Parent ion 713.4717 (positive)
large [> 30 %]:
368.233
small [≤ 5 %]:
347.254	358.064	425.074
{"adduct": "[2M+Na]+", "formula": "C20H31N3O2", "instrument": "Bruker timsTOF Pro 2", "collision_energy": "20 eV", "ccs": "266.1"}
